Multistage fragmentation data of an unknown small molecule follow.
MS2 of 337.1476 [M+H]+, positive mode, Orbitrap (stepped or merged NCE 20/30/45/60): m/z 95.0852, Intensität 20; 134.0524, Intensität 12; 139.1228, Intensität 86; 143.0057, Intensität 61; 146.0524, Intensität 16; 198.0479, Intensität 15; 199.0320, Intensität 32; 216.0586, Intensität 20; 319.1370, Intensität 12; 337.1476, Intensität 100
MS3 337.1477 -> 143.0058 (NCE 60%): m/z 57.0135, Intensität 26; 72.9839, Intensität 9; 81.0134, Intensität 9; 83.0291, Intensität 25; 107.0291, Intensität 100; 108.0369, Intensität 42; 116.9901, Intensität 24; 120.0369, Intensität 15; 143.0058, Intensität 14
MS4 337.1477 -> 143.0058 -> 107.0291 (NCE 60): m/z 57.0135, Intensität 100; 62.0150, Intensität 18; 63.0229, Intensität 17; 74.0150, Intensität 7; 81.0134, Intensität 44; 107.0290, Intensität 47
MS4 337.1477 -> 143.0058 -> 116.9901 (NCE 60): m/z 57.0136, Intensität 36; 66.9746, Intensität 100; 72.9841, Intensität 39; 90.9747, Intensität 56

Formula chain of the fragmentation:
C18H23ClFN2O+ -(C11H18N2O)-> C7H5ClF+ -(ClH)-> C7H4F+
C18H23ClFN2O+ -(C11H18N2O)-> C7H5ClF+ -(C2H2)-> C5H3ClF+
FORMULA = C18H22ClFN2O
SMILES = CC1(C#N)CCC(NC2CCOC2c2ccc(Cl)c(F)c2)CC1
NAME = rac-4-{[(2R,3S)-2-(4-chloro-3-fluorophenyl)oxolan-3-yl]amino}-1-methylcyclohexane-1-carbonitrile
